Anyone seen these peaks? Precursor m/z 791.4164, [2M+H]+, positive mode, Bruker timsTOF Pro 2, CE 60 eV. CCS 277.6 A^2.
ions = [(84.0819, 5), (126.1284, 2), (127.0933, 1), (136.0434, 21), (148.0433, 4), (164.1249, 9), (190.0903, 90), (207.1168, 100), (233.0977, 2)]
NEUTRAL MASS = 395.2054
FORMULA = C17H31F2N3O3S
FRAGMENTS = 164.1249 C8H16F2N+, 84.0819 C5H10N+
DIAGNOSTIC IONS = 84.0819 = tetrahydropyridinium (piperidine type)
RDBE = 3
SMILES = CCCS(=O)(=O)N1CCC(NC(=O)NC(C)C2CCC(F)(F)CC2)CC1
